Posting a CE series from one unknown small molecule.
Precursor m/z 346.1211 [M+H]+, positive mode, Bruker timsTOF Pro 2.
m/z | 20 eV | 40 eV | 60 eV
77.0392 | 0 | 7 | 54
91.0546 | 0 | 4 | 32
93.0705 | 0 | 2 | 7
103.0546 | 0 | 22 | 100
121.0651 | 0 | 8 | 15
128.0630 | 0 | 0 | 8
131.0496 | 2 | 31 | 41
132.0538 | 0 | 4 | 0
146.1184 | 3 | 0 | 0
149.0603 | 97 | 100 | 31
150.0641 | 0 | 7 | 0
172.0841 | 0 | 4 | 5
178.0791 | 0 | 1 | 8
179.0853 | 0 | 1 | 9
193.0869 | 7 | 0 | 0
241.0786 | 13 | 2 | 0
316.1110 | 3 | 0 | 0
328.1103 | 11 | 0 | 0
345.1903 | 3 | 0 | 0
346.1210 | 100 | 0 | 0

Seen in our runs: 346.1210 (C19H21ClNO3+) tops the low-energy scan, 103.0546 (C8H7+) tops the high-energy scan.
1. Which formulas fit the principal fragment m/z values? 328.1103 C19H19ClNO2+; 149.0603 C9H9O2+; 131.0496 C9H7O+; 121.0651 C8H9O+; 103.0546 C8H7+; 91.0546 C7H7+; 77.0392 C6H5+
2. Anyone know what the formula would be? C19H20ClNO3
3. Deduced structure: Cc1ccc(C(=O)N2CCOC(c3ccccc3Cl)C2)cc1CO
